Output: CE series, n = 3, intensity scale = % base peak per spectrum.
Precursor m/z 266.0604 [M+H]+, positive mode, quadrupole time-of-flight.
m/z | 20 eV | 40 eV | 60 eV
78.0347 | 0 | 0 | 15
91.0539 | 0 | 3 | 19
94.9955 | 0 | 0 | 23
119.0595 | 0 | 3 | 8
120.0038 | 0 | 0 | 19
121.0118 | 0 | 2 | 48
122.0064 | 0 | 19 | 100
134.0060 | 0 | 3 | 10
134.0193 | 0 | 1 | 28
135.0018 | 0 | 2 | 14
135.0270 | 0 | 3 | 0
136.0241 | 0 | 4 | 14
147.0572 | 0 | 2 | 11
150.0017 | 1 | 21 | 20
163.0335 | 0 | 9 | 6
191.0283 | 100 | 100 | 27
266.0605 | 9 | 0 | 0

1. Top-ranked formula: C11H11N3O3S
2. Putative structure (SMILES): c1ccc(-c2nn(C)cc2C(=O)NCC(=O)O)s1
3. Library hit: 2-{[1-methyl-3-(thiophen-2-yl)-1H-pyrazol-4-yl]formamido}acetic acid
